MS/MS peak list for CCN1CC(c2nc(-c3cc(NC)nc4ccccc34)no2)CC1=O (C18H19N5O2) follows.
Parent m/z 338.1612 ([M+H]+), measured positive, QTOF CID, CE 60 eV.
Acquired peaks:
above 30% of base peak: 141.0455 169.0639 184.0851 200.0833. 5-30%: 114.0343 130.0597 131.0606 143.0609 153.0452 157.0673 158.0482 158.0815 168.0563 169.0405 199.0987. below 5%: 116.0497 156.0611 167.0485 182.0720.
CCS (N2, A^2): 187.7
